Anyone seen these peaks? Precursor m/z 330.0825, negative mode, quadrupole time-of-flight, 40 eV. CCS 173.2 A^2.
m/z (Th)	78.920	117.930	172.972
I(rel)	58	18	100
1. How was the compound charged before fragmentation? [M-H]-
2. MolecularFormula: C13H22BrN3O2
3. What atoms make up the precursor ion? C13H21BrN3O2-
4. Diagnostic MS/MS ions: 78.920 = bromide
5. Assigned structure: C(NC(=O)c1[nH]nc(CC)c1Br)(C(C)C)C(C)(C)O
